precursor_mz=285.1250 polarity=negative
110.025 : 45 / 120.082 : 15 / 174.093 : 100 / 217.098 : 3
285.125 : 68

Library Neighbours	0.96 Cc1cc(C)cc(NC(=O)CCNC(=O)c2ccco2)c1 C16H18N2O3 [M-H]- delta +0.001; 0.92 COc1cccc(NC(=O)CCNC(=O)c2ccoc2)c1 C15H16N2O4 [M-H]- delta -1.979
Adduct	[M-H]-
Formula	C16H18N2O3
Smiles	Cc1ccc(NC(=O)CCNC(=O)c2ccco2)cc1C
Instrument	Bruker timsTOF Pro 2
Collision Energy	20 eV
Ccs	173.0
